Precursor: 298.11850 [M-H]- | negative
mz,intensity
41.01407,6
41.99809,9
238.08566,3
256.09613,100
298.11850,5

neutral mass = 299.1261
formula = C11H18ClN7O
fragments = 238.08566 C10H13ClN5-, 41.99809 CNO-, 41.01407 CHN2-
class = Diazines / Pyrazines
smiles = CCN(c1nc(N)c(C(=O)N=C(N)N)nc1Cl)C(C)C
name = EIPA
instrument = Orbitrap ID-X
collision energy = NCE 20
